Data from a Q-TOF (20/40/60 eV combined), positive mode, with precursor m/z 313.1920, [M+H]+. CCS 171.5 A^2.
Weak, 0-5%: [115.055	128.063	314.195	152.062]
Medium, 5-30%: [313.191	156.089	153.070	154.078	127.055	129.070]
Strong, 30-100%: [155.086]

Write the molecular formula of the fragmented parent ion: C19H25N2O2+. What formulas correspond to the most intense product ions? 155.086 C12H11+; 154.078 C12H10+; 153.070 C12H9+; 129.070 C10H9+; 127.055 C10H7+. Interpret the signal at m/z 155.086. C12H11+. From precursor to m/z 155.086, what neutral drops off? C7H14N2O2. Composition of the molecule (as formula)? C19H24N2O2. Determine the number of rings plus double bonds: 9. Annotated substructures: amide; alcohol; tertiary amine; benzene ring; piperidine. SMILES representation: Cc1ccc2ccccc2c1CN1CCCC(O)(CC(N)=O)C1.
